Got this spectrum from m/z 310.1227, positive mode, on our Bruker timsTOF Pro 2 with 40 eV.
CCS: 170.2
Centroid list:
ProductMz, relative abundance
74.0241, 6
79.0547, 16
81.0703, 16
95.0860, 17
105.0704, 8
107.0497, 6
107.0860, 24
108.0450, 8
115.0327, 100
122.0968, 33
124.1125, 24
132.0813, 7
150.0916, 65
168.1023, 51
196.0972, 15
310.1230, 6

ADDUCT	[M+H]+
FORMULA	C14H19N3O3S
SMILES	CCc1nnsc1C(=O)N1C(C(=O)O)CC2CCCCC21
NAME	1-(4-ethyl-1,2,3-thiadiazole-5-carbonyl)-octahydro-1H-indole-2-carboxylic acid
